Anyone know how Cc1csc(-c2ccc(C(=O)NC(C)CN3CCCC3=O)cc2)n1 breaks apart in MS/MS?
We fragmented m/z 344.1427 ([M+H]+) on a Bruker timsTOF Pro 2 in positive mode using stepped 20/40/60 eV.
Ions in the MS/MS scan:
Minor: 130.066 [C9H8N+] / 140.050 [C10H6N+] / 159.014 [C9H5NS+] / 173.030 [C10H7NS+] / 176.035 / 204.029 | Moderate: 126.092 [C7H12NO+] / 147.027 / 344.143 [C18H22N3O2S+] | Major: 125.108 [C7H13N2+] / 174.038 [C10H8NS+] / 202.033 [C11H8NOS+]
